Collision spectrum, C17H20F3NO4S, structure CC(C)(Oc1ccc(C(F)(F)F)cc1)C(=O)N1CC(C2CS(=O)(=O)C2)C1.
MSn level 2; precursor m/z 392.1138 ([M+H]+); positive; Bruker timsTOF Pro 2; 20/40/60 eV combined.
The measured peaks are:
69.034:53 70.066:32 79.055:42 81.070:52 98.061:38 122.097:22 138.128:76 163.043:21 202.090:380 230.085:999 392.114:110
CCS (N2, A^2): 191.6
